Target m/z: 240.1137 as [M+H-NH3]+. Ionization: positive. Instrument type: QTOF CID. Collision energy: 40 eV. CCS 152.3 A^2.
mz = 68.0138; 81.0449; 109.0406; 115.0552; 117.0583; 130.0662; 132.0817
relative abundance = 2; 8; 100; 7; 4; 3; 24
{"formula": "C14H16N4O", "smiles": "Cc1[nH]cnc1C(=O)NC1Cc2ccccc2C1N"}
